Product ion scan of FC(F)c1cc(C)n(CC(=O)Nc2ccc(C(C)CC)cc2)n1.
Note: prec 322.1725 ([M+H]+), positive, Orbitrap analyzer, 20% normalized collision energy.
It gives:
322.172 → 999 <C17H22F2N3O+> | 145.057 → 433 <C6H7F2N2+> | 266.110 → 270 <C13H14F2N3O+> | 304.162 → 218 <C17H20F2N3+> | 302.166 → 49 <C17H21FN3O+>
162.127 → 33 <C11H16N+> | 174.102 → 30 | 248.099 → 25 <C13H12F2N3+>
